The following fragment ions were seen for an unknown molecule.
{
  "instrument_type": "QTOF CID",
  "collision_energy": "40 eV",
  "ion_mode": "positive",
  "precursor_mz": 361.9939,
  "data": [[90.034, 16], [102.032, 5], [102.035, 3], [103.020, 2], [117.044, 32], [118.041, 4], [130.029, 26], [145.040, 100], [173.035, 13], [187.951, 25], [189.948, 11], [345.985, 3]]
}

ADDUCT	[M+H]+
PRECURSOR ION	C15H10BrFN3O2+
FORMULA	C15H9BrFN3O2
RDBE	12
SMILES	O=C(Nc1ccc(Br)cc1F)c1n[nH]c(=O)c2ccccc12
